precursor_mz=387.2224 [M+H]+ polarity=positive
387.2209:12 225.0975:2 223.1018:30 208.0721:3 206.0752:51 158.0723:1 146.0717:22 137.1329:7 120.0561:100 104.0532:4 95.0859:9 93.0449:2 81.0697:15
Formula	C21H30N4OS
Fragments	223.1018 C10H15N4S+; 206.0752 C10H12N3S+; 120.0561 C6H6N3+
Smiles	c1cccn2c(C(CCSC)NC(=O)C3CCC4CCCCC4C3)nnc12
Name	N-[3-(methylsulfanyl)-1-{[1,2,4]triazolo[4,3-a]pyridin-3-yl}propyl]-decahydronaphthalene-2-carboxamide
Instrument	Bruker timsTOF Pro 2
Collision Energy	40 eV
Ccs	202.7
